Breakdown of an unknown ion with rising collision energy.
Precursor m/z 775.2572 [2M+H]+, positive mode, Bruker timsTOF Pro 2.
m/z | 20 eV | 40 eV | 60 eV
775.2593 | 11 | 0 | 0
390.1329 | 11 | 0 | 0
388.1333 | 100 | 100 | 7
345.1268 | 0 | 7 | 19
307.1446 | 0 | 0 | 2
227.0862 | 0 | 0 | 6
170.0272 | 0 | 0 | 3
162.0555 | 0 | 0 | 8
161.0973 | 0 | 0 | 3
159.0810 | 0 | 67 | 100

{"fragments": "345.1268 C18H21N2O3S+, 159.0810 C11H11O+", "formula": "C19H21N3O4S", "smiles": "Cc1ccc2c(c1)OC1(C)CC2NC(=O)N1Cc1ccc(S(N)(=O)=O)cc1"}
